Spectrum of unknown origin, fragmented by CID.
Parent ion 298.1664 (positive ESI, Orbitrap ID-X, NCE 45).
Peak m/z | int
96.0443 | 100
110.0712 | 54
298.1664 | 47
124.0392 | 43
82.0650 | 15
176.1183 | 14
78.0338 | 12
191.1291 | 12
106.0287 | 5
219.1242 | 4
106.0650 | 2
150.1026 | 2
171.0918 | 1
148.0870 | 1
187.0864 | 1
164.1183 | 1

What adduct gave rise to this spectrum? [M+H]+
What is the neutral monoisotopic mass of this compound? 297.1590
Which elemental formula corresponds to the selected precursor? C16H20N5O+
Which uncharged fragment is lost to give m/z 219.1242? C5H5N
Which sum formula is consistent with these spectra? C16H19N5O
functional_groups: amide, pyridine, piperidine
Elucidated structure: O=C(c1ccccn1)N1CCC(c2nnc3n2CCC3)CC1
